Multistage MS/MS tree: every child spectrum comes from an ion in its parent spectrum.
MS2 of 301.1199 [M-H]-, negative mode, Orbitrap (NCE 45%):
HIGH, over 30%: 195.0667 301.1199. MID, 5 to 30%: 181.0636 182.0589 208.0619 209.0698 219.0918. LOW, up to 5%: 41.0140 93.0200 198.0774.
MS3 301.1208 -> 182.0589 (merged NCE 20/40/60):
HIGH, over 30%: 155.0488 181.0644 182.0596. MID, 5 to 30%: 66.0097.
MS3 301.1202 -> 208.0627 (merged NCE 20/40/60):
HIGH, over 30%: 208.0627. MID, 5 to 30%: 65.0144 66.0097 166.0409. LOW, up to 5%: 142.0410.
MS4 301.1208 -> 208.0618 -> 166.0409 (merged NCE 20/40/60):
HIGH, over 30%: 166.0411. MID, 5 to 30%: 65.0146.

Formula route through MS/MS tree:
C17H13N6- -(C6H7N)-> C11H6N5- -(CH2N2)-> C10H4N3-
- Proposed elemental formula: C17H14N6
- Proposed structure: c1ccc(-c2cc(NCc3cccnc3)n3ncnc3n2)cc1
